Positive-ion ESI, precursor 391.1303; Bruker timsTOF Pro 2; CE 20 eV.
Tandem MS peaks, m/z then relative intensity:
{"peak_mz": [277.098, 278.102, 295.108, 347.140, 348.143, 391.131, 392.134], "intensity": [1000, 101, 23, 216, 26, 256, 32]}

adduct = [M+Na]+
neutral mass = 368.1406
precursor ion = C17H24N2NaO5S+
fragments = 347.140 C16H24N2NaO3S+; 277.098 C12H18N2NaO2S+
neutral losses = CO2 (carbon dioxide) to 347.140
formula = C17H24N2O5S
rdbe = 7
groups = carboxylic acid, amide, sulfonamide, benzene ring, piperidine
smiles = c1(S(=O)(=O)N2CCCCC2)cccc(CNC(=O)C(C)(C)C(=O)O)c1
